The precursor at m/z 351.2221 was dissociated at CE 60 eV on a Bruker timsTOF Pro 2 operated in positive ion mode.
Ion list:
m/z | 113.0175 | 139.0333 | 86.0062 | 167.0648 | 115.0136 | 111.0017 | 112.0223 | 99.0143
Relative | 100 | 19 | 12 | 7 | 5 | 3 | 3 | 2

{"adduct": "[M+H]+", "neutral_mass": "350.2140", "precursor_ion": "C18H31N4OS+", "fragments": "139.0333 C6H7N2S+, 113.0175 C4H5N2S+, 86.0062 C3H4NS+", "formula": "C18H30N4OS", "rdbe": "6", "groups": "amide, tertiary amine, aniline nitrogen, piperidine, piperazine, thiazole", "smiles": "CC(C)CCC(=O)N1CCN(C2CCN(c3nccs3)CC2)CC1"}
